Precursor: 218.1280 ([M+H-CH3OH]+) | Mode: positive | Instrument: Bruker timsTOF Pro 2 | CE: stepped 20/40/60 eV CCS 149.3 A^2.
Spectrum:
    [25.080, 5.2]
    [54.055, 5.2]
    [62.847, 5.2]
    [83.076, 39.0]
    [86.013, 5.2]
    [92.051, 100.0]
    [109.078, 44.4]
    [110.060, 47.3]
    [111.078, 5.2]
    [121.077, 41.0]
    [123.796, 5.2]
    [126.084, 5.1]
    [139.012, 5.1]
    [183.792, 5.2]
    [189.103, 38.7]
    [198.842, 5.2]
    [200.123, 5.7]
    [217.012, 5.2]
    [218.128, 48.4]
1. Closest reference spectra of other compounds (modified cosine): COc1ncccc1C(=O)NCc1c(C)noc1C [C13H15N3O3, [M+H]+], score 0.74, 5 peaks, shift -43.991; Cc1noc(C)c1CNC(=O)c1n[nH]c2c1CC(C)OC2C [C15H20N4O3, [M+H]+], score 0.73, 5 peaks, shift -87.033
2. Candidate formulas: C8H20ClN7 (+0.3 ppm), C13H19N3O2 (-3.2 ppm), C9H15N9 (+7.6 ppm), C11H24NO3P (-9.8 ppm); 6 CHNOPSFCl formulas within 10 ppm
3. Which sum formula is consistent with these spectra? C13H19N3O2
4. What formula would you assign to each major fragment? 110.060 C6H8NO+, 109.078 C6H9N2+, 92.051 C6H6N+
5. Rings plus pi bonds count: 6
6. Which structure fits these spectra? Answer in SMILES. COCC1(C(=O)Nc2cccc(C)n2)CCNC1
